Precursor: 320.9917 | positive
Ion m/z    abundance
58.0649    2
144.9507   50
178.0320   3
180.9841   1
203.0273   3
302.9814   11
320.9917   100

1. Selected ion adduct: [M+H]+
2. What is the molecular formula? C14H9ClN2OS2
3. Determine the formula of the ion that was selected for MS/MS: C14H10ClN2OS2+
4. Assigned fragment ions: 302.9814 C14H8ClN2S2+; 144.9507 C5H2ClOS+
5. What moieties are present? amide, benzene ring, thiophene, thiazole, aryl chloride
6. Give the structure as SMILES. O=C(Nc1nc(-c2ccccc2)cs1)c1ccc(Cl)s1
7. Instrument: Orbitrap ID-X
8. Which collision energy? NCE 20
